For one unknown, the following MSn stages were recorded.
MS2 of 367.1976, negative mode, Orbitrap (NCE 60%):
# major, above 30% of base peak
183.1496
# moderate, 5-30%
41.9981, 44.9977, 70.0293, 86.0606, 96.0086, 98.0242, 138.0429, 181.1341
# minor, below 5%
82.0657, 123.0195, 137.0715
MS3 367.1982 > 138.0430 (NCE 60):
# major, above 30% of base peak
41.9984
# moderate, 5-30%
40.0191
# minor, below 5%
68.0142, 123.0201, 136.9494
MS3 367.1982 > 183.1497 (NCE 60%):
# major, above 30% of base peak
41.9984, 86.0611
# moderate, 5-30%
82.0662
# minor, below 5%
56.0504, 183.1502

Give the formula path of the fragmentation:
C17H27N4O5- -(C11H21N2O3)-> C6H6N2O2-
C17H27N4O5- -(C7H8N2O4)-> C10H19N2O-
Q: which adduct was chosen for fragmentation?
[M+HCOO]-
Formula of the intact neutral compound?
C16H26N4O3
So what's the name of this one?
N-(3,5-dimethyl-1,2-oxazol-4-yl)-3-[(2-methylpropanamido)methyl]piperidine-1-carboxamide
What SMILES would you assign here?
Cc1noc(C)c1NC(=O)N1CCCC(CNC(=O)C(C)C)C1
